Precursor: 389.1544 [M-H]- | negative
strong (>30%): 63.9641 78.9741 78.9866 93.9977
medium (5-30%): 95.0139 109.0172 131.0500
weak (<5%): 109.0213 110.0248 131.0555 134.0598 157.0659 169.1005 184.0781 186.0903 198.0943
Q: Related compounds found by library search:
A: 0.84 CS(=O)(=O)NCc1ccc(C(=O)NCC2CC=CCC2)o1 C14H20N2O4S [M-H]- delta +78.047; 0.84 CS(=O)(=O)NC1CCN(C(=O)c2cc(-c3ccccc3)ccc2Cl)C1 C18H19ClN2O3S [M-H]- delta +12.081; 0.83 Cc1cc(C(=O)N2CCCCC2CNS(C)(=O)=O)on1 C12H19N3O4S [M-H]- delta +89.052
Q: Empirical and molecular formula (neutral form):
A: C20H26N2O4S
Q: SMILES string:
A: Cc1ccc(C2C(C)CCCN2C(=O)c2ccc(CNS(C)(=O)=O)o2)cc1
Q: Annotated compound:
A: N-({5-[3-methyl-2-(4-methylphenyl)piperidine-1-carbonyl]furan-2-yl}methyl)methanesulfonamide
Q: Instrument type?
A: Bruker timsTOF Pro 2
Q: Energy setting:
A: 60 eV
Q: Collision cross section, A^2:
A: 194.1
